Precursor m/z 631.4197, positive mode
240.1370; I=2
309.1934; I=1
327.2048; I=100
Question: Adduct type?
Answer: [2M+Na]+
Question: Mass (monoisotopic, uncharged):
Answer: 304.2151
Question: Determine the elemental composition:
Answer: C18H28N2O2
Question: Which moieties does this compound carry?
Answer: amide; alcohol; tertiary amine; benzene ring; piperidine
Question: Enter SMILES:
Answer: CCc1ccccc1CN1CCCC(O)(CC(=O)N(C)C)C1
Question: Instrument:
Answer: Bruker timsTOF Pro 2
Question: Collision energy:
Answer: stepped 20/40/60 eV
Question: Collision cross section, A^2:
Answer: 248.7
